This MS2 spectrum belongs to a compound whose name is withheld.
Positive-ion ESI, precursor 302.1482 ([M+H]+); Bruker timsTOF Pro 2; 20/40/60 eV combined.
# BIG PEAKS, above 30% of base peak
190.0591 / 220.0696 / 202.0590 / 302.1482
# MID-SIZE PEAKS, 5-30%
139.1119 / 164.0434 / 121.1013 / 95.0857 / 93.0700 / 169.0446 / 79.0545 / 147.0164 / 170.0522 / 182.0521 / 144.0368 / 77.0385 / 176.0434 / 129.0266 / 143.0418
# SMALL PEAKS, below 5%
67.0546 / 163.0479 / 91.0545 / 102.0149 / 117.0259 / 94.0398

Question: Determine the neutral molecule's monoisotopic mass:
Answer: 301.1402
Question: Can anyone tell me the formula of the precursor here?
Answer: C14H19F3N3O+
Question: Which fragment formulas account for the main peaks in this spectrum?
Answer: 220.0696 C8H9F3N3O+; 202.0590 C8H7F3N3+; 190.0591 C7H7F3N3+
Question: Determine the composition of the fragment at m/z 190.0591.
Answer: C7H7F3N3+
Question: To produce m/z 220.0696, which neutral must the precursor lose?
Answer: C6H10
Question: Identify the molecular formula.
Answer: C14H18F3N3O
Question: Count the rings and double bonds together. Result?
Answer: 6
Question: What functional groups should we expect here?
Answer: aniline nitrogen, pyrimidine, trifluoromethyl
Question: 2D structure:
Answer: FC(F)(F)c1ccnc(NC2CCOC3(CCCC3)C2)n1
